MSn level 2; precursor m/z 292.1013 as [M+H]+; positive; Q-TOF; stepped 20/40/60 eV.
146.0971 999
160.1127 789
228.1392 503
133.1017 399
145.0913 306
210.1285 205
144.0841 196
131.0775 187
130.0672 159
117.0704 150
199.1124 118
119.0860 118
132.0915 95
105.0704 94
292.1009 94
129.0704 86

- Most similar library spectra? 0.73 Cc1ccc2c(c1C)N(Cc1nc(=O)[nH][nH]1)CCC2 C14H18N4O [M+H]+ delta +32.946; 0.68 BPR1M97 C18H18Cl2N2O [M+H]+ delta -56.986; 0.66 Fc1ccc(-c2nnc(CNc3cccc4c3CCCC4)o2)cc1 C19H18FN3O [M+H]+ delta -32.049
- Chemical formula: C15H17NO3S
- Annotated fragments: 160.1127 C11H14N+, 146.0971 C10H12N+, 133.1017 C10H13+
- Seeing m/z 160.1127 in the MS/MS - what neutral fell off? C4H4O3S
- Substructures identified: sulfonamide; benzene ring; furan
- Candidate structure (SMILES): Cc1cc(C)c2c(c1)CN(S(=O)(=O)c1ccco1)CC2
- Compound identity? 2-(furan-2-sulfonyl)-5,7-dimethyl-1,2,3,4-tetrahydroisoquinoline
